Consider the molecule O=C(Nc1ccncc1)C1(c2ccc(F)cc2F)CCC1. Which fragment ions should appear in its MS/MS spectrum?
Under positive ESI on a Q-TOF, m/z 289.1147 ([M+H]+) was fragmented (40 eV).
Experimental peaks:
M/Z:
95.0606 96.0447 119.0295 127.0359 139.0360 147.0610 152.0430 165.0513 167.0675 233.0891 261.0844
Int.:
41 35 4 100 68 10 6 5 84 4 7
assignment:
[C5H7N2+] [C5H6NO+] [C8H4F+] [C7H5F2+] [C8H5F2+] [C10H8F+] [C9H6F2+] [C10H7F2+] [C10H9F2+] [C13H11F2N2+] [C14H11F2N2O+]
Collision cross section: 167.6
